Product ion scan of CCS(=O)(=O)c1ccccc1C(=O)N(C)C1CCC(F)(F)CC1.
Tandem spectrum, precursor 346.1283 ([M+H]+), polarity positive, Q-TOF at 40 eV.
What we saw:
104.026:2 141.001:2 168.996:100 170.993:5 197.027:11
